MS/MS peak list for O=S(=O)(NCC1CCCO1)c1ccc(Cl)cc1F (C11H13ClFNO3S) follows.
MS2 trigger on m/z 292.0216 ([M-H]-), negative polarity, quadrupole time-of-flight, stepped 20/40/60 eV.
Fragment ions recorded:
> 30 %:
174.961	292.022 [C11H12ClFNO3S-]
5–30 %:
108.986	111.000 [C6H4Cl-]	128.990 [C6H3ClF-]	189.974 [C6H5ClNO2S-]
≤ 5 %:
144.004	208.054	209.055
Ion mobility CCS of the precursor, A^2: 161.4
